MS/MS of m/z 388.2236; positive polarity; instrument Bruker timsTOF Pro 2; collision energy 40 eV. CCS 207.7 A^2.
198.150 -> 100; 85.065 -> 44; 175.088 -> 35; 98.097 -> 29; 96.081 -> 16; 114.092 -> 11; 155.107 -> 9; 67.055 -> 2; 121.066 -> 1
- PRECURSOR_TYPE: [M+H]+
- Assigned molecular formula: C21H29N3O4
- Precursor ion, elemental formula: C21H30N3O4+
- For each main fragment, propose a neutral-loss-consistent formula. 198.150 C11H20NO2+; 175.088 C10H11N2O+; 85.065 C5H9O+
- Enter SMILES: COc1cc(-c2noc(CN3CCC(OCC4CCCO4)CC3)n2)ccc1C
- Structure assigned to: 1-{[3-(3-methoxy-4-methylphenyl)-1,2,4-oxadiazol-5-yl]methyl}-4-[(oxolan-2-yl)methoxy]piperidine
